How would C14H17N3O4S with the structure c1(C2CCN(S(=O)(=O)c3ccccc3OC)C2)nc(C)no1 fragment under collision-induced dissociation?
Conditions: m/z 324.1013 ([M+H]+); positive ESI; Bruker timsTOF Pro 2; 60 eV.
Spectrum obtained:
strong (>30%): 77.0389 [C6H5+]
medium (5-30%): 79.0544 [C6H7+] 92.0259
weak (<5%): 83.0242 [C3H3N2O+] 95.0493 [C6H7O+]
CCS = 167.6
